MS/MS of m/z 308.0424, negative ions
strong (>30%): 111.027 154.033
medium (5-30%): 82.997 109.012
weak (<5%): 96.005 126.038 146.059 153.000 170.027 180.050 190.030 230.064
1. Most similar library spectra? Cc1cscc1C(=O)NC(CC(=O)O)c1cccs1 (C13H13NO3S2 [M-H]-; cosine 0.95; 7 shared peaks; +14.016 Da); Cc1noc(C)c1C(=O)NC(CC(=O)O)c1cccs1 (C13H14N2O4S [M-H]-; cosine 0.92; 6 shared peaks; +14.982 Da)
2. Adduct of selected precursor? [M-H]-
3. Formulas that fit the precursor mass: C14H15NO3S2 (+1.1 ppm), C8H12ClF4N3O3 (-2.1 ppm), C8H17F2NO5S2 (-6.3 ppm); 61 CHNOPSFCl formulas within 10 ppm
4. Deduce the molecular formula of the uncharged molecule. C14H15NO3S2
5. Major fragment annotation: 154.033 C7H8NOS-; 111.027 C6H7S-; 109.012 C6H5S-
6. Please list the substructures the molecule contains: carboxylic acid; amide; thiophene
7. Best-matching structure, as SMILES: Cc1cc(C(=O)NC(CC(=O)O)c2cccs2)c(C)s1
8. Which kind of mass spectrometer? Bruker timsTOF Pro 2
9. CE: 40 eV
10. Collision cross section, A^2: 176.1
